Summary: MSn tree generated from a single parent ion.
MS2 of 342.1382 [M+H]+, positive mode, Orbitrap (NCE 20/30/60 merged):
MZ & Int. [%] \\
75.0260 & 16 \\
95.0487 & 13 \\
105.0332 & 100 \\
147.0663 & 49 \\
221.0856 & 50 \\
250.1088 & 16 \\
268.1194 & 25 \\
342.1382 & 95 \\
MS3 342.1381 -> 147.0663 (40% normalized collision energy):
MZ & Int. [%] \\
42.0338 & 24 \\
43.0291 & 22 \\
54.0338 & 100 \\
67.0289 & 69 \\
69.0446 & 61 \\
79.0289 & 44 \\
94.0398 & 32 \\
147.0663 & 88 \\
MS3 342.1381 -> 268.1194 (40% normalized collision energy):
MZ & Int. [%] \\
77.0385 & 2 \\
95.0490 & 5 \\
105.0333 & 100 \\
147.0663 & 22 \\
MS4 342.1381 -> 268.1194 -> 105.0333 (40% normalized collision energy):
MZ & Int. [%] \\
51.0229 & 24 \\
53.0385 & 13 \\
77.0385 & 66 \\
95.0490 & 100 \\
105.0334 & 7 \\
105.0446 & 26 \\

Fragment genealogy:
C17H20N5OS+ -(C10H13NOS)-> C7H7N4+
C17H20N5OS+ -(C3H6S)-> C14H14N5O+ -(C7H9N5)-> C7H5O+
Formula	C17H19N5OS
Smiles	CC(C)Sc1ccc2nnc(CCNC(=O)c3ccccc3)n2n1
